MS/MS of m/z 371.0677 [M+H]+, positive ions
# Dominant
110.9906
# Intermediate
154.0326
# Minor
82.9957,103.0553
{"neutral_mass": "370.0599", "formula": "C16H13F3N2O3S", "fragments": "154.0326 C7H8NOS+", "smiles": "O=C1NCCN(C(=O)c2cccs2)C1c1ccc(OC(F)(F)F)cc1", "instrument": "Bruker timsTOF Pro 2", "collision_energy": "60 eV", "ccs": "181.0"}
